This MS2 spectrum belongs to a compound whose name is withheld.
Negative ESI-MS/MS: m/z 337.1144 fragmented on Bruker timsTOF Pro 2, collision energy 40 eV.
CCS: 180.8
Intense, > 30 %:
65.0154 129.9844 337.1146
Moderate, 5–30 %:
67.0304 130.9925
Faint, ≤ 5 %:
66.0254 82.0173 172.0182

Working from [M-H]-: M = 337.1144 + 1.0073 = 338.1217 Da.
Of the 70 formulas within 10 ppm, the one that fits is C15H19FN4O2S (+1.2 ppm, RDBE 8).
Explained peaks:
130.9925 C3H3N2O2S-, loss of C12H15FN2
129.9844 C3H2N2O2S-, loss of C12H16FN2
67.0304 C3H3N2-, loss of C12H15FN2O2S
Give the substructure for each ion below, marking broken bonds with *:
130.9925 *S(=O)(=O)c1cc[nH]n1
129.9844 *S(=O)(=O)c1cc[nH]n1
67.0304 *c1cc[nH]n1
The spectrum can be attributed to 1-[(4-fluoro-3-methylphenyl)methyl]-4-(1H-pyrazole-3-sulfonyl)piperazine, C15H19FN4O2S, C1CN(S(=O)(=O)c2cc[nH]n2)CCN1Cc1ccc(F)c(C)c1.
